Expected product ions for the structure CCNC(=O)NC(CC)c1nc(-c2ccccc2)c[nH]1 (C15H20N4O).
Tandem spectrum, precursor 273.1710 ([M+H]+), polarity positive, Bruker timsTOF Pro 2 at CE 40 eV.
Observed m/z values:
strong (>30%): 118.066 185.108 [C12H13N2+]
medium (5-30%): 91.055 144.070 [C9H8N2+]
weak (<5%): 117.058 157.077 [C10H9N2+]
Ion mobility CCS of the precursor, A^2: 168.8
